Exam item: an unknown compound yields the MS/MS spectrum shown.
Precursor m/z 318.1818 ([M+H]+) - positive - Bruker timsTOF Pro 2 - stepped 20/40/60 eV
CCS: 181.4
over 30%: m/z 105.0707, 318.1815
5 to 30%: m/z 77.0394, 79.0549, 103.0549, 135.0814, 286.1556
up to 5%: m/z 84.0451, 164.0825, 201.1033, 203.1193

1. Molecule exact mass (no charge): 317.1739
2. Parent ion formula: C17H24N3O3+
3. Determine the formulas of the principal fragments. 135.0814 C9H11O+; 105.0707 C8H9+; 103.0549 C8H7+; 79.0549 C6H7+; 77.0394 C6H5+
4. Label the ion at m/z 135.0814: C9H11O+
5. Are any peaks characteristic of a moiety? 77.0394 = phenyl
6. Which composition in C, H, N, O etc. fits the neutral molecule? C17H23N3O3
7. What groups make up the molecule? alcohol, methoxy, tertiary amine, benzene ring, pyrrolidine, pyrazole
8. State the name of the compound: (3R,4R)-1-{[3-(methoxymethyl)phenyl]methyl}-4-[(1-methyl-1H-pyrazol-4-yl)oxy]pyrrolidin-3-ol
9. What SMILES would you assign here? COCc1cccc(CN2CC(O)C(Oc3cnn(C)c3)C2)c1
